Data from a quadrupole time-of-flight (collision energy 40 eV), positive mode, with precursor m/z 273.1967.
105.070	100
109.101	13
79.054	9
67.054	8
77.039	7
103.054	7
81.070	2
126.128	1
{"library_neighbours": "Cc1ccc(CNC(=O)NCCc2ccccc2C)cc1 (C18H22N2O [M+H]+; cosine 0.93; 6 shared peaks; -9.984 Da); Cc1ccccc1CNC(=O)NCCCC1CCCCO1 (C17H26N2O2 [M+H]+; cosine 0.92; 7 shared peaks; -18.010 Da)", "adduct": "[M+H]+", "candidate_formulas": "C17H24N2O (+2.1 ppm), C7H22F2N8O (+3.5 ppm), C12H24F4N2 (+6.8 ppm); 7 CHNOPSFCl formulas within 10 ppm", "formula": "C17H24N2O", "precursor_ion": "C17H25N2O+", "fragments": "109.101 C8H13+; 105.070 C8H9+; 103.054 C8H7+; 79.054 C6H7+; 77.039 C6H5+; 67.054 C5H7+", "diagnostic_ions": "77.039 = phenyl", "smiles": "c1ccccc1C(C)NC(=O)NCCC1=CCCCC1"}
